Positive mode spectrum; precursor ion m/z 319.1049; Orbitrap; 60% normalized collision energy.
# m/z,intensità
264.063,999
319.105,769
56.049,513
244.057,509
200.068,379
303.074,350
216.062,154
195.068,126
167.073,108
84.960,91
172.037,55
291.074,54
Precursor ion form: [M+H]+
Calc. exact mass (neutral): 318.0980
PRECURSOR_FORMULA: C17H14F3N2O+
Major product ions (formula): 303.074 C16H10F3N2O+; 291.074 C15H10F3N2O+
Q: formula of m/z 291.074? C15H10F3N2O+
What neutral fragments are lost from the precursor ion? C2H4 (ethylene) to 291.074
Formula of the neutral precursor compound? C17H13F3N2O
What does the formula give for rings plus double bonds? 11
Notes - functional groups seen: benzene ring; pyrimidine; trifluoromethyl
Give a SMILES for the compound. c1(-n2c(CC)nc(=O)c3ccccc32)cccc(C(F)(F)F)c1
